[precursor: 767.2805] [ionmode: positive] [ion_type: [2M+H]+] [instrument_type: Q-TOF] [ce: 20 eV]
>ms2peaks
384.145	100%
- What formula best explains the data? C21H21NO6
- Main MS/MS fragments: 384.145 C21H22NO6+
